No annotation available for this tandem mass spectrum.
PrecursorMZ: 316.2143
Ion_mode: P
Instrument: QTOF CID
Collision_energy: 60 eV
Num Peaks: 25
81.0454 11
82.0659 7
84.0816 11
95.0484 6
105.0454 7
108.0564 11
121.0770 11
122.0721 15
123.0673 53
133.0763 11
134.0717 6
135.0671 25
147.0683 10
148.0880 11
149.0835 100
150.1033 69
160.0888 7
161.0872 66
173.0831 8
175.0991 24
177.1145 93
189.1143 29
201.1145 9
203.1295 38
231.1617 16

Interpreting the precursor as [M+H]+ gives M = 316.2143 - 1.0073, i.e. 315.2070 Da.
Within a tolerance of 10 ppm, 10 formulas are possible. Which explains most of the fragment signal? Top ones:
C14H26FN5O2 -0.1 ppm, 42%
C15H30N3O2P -1.7 ppm, 60%
C17H25N5O +3.5 ppm, 90%
C14H29N5OS -7.2 ppm, 40%
C16H29NO5 +7.8 ppm, 63%
Annotation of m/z 121.0770 as C7H9N2+ requires C17H25N5O; C16H29NO5 cannot supply it.
Preferred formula C17H25N5O -- +3.5 ppm, RDBE 8, strongest fragment support.
Fragment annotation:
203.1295 C11H15N4+, loss of C6H11NO
177.1145 C9H13N4+, loss of C8H13NO
150.1033 C8H12N3+, loss of C9H14N2O
149.0835 C7H9N4+, loss of C10H17NO
123.0673 C5H7N4+, loss of C12H19NO
Which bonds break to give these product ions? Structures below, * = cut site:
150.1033 *c1cc(NCC2CC2)ncn1
The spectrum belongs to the C17H25N5O compound O=C1CCCN1C1CCCN(c2cc(NCC3CC3)ncn2)C1.
